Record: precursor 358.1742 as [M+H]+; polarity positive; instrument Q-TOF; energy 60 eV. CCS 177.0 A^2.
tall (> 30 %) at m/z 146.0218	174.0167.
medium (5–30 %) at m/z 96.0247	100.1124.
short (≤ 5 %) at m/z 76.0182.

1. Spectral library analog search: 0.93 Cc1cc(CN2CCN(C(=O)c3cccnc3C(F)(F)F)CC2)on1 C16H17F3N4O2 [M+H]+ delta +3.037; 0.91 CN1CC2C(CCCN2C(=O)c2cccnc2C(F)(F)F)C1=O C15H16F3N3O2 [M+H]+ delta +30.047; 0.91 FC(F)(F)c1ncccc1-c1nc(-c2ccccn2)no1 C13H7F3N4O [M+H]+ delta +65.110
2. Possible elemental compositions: C17H22F3N3O2 (+1.4 ppm), C22H25ClFN (+2.7 ppm), C16H28N3O2PS (+8.2 ppm); 55 CHNOPSFCl formulas within 10 ppm
3. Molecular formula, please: C17H22F3N3O2
4. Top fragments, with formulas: 174.0167 C7H3F3NO+; 146.0218 C6H3F3N+; 100.1124 C6H14N+
5. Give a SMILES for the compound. CCN(CC(=O)N1CCCCCC1)C(=O)c1cccnc1C(F)(F)F
6. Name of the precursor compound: N-[2-(azepan-1-yl)-2-oxoethyl]-N-ethyl-2-(trifluoromethyl)pyridine-3-carboxamide
